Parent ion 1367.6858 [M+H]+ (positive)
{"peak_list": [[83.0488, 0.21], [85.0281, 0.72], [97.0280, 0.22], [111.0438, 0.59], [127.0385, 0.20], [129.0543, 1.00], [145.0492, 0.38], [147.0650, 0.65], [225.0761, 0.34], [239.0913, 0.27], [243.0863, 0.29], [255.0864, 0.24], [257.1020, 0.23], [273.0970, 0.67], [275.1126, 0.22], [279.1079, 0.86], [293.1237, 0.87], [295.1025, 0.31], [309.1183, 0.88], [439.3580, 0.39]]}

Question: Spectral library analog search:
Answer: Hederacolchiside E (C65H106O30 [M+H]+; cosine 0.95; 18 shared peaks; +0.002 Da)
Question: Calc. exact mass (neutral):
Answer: 1366.6769
Question: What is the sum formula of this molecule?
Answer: C65H106O30
Question: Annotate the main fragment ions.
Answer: 309.1183 C12H21O9+; 293.1237 C12H21O8+; 279.1079 C11H19O8+; 129.0543 C6H9O3+; 85.0281 C4H5O2+
Question: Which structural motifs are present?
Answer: ester, alcohol, glycoside
Question: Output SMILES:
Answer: OC1C(C)OC(OC2C(CO)OC(OCC3OC(OC(=O)C45CCC(C)(C)CC4C4=CCC6C7(C)CCC(OC8OCC(O)C(O)C8OC8OC(CO)C(O)C(O)C8OC8OC(C)C(O)C(O)C8O)C(C)(C)C7CCC6(C)C4(C)CC5)C(O)C(O)C3O)C(O)C2O)C(O)C1O
Question: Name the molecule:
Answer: Raddeanoside R8
Question: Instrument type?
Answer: Orbitrap ID-X
Question: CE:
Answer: NCE 20%
